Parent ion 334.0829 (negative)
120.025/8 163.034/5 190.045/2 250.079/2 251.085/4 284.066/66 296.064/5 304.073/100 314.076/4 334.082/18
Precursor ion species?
[M-H]-
Best-fit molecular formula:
C16H15F2N3OS
For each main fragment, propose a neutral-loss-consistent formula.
304.073 C15H12F2N3S-; 284.066 C15H11FN3S-; 120.025 C7H3FN-
Losses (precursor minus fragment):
CH2O (formaldehyde) to 304.073
Which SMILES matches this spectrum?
Cc1nc(NC(CO)c2ccc(F)cc2F)c2c(C)csc2n1
MS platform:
Bruker timsTOF Pro 2
Collision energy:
20 eV
Collision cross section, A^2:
183.2
